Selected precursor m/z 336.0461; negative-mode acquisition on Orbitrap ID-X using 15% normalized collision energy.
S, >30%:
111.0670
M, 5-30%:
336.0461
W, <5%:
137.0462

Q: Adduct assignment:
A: [M-H]-
Q: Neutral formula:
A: C13H16BrN5O
Q: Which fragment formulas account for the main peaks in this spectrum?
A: 111.0670 C4H7N4-
Q: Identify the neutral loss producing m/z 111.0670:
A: C9H8BrNO
Q: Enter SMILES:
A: O=C(NCc1n[nH]c(C)n1)NC(C)c1ccc(Br)cc1
